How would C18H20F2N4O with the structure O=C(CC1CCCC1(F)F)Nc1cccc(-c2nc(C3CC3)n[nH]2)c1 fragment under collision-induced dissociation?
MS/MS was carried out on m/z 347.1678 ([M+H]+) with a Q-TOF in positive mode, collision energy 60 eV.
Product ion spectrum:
77.039 | 0.382
79.055 | 0.615 [C6H7+]
85.045 | 0.575 [C5H6F+]
90.035 | 0.402
117.045 | 0.497
119.061 | 0.754
173.094 | 0.413
184.087 | 0.888 [C11H10N3+]
199.098 | 0.663 [C11H11N4+]
200.105 | 0.356 [C13H14NO+]
201.114 | 1.000 [C11H13N4+]
241.109 | 0.453 [C13H13N4O+]
